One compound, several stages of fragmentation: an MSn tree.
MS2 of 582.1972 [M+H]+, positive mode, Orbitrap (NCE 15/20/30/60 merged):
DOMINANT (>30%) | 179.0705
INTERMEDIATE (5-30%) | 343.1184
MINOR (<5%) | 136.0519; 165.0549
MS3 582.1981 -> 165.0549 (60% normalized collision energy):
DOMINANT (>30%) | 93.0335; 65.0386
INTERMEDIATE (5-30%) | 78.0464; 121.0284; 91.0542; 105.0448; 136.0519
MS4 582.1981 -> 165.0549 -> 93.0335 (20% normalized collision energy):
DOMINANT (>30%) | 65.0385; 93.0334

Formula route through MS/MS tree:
C30H32NO11+ -(C21H23NO8)-> C9H9O3+ -(C3H4O2)-> C6H5O+
Q: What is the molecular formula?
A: C30H31NO11
Q: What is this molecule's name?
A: Amidepsine E
Q: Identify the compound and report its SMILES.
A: COc1cc(C)c(C(=O)Oc2cc(C)c(C(=O)Oc3cc(C)c(C(=O)NC(C)C(=O)O)c(O)c3)c(OC)c2)c(OC)c1
